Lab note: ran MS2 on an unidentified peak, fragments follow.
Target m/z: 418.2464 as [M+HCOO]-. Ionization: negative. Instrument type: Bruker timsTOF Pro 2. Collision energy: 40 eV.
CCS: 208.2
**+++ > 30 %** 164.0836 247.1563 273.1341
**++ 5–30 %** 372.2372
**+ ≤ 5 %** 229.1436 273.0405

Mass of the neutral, [M+HCOO]- basis: 418.2464 - 44.9982 = 373.2482 Da
20 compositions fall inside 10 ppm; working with C20H31N5O2 (+1.1 ppm; RDBE 8).
Sub-formulas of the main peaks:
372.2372 C20H30N5O2-, loss of formic acid from the adduct (CH2O2)
273.1341 C14H17N4O2-, loss of C7H15NO2
247.1563 C13H19N4O-, loss of C8H13NO3
164.0836 C8H10N3O-, loss of C13H22N2O3
What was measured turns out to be O=C(NC1CCCCC1)NC1CCN(C(=O)C2CCc3cn[nH]c3C2)CC1, i.e. C20H31N5O2.
